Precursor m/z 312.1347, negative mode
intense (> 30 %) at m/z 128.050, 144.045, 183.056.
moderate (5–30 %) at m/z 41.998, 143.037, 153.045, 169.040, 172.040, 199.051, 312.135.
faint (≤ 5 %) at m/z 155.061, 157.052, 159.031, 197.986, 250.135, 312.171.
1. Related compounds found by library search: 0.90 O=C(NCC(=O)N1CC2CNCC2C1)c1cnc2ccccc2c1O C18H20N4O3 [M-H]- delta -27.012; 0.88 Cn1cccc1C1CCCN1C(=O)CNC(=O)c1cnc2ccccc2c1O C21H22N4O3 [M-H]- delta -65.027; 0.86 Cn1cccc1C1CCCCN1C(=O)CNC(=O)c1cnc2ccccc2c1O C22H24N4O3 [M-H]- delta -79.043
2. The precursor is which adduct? [M-H]-
3. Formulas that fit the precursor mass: C14H23ClF3NO (-0.2 ppm), C12H19F4N3O2 (+2.0 ppm), C12H28ClN3S2 (+2.1 ppm), C17H19N3O3 (-2.1 ppm); 17 CHNOPSFCl formulas within 5 ppm
4. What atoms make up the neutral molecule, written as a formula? C17H19N3O3
5. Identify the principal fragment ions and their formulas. 183.056 C11H7N2O-, 144.045 C9H6NO-, 128.050 C9H6N-
6. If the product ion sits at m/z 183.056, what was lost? C6H11NO2
7. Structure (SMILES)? CC1CCN(C(=O)CNC(=O)c2c[nH]c3ccccc3c2=O)C1
8. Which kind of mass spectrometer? Orbitrap ID-X
9. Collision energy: NCE 45
